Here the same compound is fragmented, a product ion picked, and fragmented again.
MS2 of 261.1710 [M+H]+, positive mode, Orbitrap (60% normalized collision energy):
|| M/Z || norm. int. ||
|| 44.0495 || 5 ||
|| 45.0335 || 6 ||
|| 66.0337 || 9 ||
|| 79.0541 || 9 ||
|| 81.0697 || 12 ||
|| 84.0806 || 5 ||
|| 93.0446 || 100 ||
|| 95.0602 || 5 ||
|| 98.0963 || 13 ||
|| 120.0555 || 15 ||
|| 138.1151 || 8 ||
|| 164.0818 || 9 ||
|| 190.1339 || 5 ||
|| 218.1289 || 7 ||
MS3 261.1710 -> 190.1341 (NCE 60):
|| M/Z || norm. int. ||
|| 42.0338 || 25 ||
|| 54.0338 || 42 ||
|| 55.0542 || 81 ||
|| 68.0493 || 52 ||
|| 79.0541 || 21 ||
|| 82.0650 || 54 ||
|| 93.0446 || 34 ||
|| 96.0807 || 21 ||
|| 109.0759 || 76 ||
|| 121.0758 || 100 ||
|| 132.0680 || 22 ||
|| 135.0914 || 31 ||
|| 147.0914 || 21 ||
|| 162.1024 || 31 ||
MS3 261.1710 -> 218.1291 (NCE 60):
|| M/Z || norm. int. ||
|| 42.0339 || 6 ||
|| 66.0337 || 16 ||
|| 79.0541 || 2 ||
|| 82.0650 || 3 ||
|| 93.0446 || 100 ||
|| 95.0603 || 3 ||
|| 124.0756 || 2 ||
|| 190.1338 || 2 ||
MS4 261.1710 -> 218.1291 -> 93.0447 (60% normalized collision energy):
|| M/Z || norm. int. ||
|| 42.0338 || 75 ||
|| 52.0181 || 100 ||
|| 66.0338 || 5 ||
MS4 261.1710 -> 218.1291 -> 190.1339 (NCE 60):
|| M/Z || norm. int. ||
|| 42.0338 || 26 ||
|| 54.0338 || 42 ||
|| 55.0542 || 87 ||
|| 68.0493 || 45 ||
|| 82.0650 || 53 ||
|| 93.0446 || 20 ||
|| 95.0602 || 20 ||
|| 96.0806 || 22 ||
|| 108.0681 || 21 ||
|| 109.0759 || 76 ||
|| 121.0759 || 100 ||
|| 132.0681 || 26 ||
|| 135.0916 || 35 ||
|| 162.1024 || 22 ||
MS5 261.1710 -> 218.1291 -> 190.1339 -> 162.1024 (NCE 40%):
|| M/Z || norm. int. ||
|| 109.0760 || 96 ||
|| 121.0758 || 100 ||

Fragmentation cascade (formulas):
C14H21N4O+ -(C3H5NO)-> C11H16N3+
C14H21N4O+ -(C2H5N)-> C12H16N3O+ -(C7H11NO)-> C5H5N2+
C14H21N4O+ -(C2H5N)-> C12H16N3O+ -(CO)-> C11H16N3+ -(C2H4)-> C9H12N3+
1. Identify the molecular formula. C14H20N4O
2. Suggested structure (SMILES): Cc1nccc(C(=O)N2CCN3CCCCC3C2)n1
